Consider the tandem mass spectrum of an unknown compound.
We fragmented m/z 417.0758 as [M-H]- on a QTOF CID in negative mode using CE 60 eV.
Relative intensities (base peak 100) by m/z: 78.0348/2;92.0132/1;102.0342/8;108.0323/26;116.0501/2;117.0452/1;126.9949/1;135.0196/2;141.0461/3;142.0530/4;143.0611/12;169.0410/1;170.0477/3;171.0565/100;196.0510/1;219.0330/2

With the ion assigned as [M-H]-, the free molecule has mass 417.0758 + 1.0073 = 418.0831.
formula_candidates=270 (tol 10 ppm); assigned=C22H15ClN4O3; error=-0.5 ppm; rdbe=17
Peak-by-peak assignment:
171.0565 C10H7N2O-, loss of C12H7ClN2O2
143.0611 C9H7N2-, loss of C13H7ClN2O3
Fragment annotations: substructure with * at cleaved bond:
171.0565 *c1ccc(-c2ccncc2)[nH]c1=O
Annotated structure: N-[6-(4-chlorophenoxy)pyridin-3-yl]-6-oxo-1,6-dihydro-[2,4'-bipyridine]-5-carboxamide (C22H15ClN4O3), O=C(Nc1ccc(Oc2ccc(Cl)cc2)nc1)c1ccc(-c2ccncc2)[nH]c1=O
